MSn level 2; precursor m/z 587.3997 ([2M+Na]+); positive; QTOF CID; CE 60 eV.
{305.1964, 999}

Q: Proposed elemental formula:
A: C14H26N4O2
